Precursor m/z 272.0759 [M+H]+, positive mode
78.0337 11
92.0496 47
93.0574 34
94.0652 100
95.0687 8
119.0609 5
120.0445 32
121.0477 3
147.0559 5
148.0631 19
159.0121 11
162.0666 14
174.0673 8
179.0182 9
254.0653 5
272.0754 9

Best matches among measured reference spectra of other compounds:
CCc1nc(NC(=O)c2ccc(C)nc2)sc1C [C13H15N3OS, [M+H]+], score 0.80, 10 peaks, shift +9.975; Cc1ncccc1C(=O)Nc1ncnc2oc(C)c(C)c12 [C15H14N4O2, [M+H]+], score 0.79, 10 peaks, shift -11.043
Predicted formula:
C10H8F3N5O
Suggested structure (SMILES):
Cc1ccc(C(=O)Nc2nnc(C(F)(F)F)[nH]2)cn1
MS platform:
Bruker timsTOF Pro 2
Energy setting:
40 eV
Collision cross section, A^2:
155.7
